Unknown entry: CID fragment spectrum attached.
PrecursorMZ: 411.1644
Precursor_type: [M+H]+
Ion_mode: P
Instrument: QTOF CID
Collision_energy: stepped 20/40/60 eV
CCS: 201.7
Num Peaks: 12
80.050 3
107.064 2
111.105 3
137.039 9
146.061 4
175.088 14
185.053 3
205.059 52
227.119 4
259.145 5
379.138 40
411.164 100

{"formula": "C19H21F3N4O3", "smiles": "COC1(c2nc(CC(F)(F)F)no2)CCN(CCOc2cccc(C#N)c2)CC1"}
